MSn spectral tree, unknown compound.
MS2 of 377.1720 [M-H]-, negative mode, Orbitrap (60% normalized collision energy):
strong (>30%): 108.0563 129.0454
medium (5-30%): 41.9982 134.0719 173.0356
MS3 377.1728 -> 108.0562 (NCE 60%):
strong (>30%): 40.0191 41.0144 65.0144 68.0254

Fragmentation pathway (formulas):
C20H21N6O2- -(C15H15N3O2)-> C5H6N3-
Formula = C20H22N6O2
Smiles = COC1CC(CNC(=O)c2cnc3cnccc3c2)N(c2cc(C)ncn2)C1
